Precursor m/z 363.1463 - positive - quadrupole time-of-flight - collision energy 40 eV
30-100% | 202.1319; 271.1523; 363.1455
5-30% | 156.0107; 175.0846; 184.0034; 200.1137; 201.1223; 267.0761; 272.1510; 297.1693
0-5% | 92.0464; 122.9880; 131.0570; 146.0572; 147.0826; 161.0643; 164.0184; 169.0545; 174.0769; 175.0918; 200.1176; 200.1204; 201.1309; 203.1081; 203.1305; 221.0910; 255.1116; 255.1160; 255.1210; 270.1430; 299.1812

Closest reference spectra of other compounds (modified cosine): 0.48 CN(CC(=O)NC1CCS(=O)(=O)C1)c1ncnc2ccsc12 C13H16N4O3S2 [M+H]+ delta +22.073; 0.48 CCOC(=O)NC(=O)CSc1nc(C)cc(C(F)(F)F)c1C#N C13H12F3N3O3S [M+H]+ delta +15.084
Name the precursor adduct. [M+Na]+
What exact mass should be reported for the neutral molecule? 340.1569
Suggest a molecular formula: C15H24N4O3S
Connectivity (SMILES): c1(C)cc(C)nn1C1CCCN(C(=O)CN2CCCS2(=O)=O)C1
